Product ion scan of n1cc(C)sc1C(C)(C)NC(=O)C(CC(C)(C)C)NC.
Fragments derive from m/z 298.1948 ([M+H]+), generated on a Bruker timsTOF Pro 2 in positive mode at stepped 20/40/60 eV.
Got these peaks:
dominant (>30%):
140.0536 [C7H10NS+]	114.1286 [C7H16N+]
intermediate (5-30%):
298.1953 [C15H28N3OS+]	159.1498 [C8H19N2O+]	157.0804 [C7H13N2S+]	142.0504	73.0109
minor (<5%):
100.0221 [C4H6NS+]
